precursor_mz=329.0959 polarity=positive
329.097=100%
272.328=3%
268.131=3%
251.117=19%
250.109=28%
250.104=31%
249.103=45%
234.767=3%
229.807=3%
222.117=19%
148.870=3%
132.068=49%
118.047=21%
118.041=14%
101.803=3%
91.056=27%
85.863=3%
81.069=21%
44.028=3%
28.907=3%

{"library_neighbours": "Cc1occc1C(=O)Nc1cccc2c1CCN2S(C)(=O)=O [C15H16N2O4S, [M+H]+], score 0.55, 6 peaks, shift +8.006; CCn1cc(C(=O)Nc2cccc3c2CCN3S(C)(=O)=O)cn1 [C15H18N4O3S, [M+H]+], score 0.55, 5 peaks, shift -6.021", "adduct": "[M+H]+", "candidate_formulas": "C17H16N2O3S (+1.4 ppm), C16H18ClFO4 (+2.6 ppm), C13H16N2O8 (-6.2 ppm), C7H17ClF4N6S (+8.0 ppm), C11H21ClN2O5S (+8.1 ppm); 77 CHNOPSFCl formulas within 10 ppm", "formula": "C17H16N2O3S", "rdbe": "11", "smiles": "CS(=O)(=O)Cc1ccc(C(=O)Nc2ccc3[nH]ccc3c2)cc1", "instrument": "Bruker timsTOF Pro 2", "collision_energy": "20/40/60 eV combined", "ccs": "245.1"}
